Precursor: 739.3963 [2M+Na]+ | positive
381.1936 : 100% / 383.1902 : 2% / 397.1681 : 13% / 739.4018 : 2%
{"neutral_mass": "358.2039", "formula": "C16H30N4O3S", "precursor_ion": "C32H60N8NaO6S2+", "instrument": "Bruker timsTOF Pro 2", "collision_energy": "20/40/60 eV combined", "ccs": "272.0"}
